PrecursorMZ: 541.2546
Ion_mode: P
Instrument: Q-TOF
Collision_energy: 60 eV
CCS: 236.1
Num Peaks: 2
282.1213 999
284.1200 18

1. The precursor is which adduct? [2M+Na]+
2. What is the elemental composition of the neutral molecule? C14H17N3O2
